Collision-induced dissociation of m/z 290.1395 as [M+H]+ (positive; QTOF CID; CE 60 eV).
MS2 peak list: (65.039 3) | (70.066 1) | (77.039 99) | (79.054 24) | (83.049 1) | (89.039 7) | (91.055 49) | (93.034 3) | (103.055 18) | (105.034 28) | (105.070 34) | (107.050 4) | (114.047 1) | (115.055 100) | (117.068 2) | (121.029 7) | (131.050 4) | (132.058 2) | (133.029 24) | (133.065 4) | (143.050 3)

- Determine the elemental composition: C16H19NO4
- Structure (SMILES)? COC(=O)C1(CNC(=O)c2ccccc2OC2CC2)CC1
